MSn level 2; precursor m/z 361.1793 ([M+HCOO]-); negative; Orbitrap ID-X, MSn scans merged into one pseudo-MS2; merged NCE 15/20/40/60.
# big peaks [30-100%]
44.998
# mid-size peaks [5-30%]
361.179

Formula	C15H28N2O3S
Smiles	CS(=O)(=O)N1CCC(CNC(=O)CCC2CCCC2)CC1
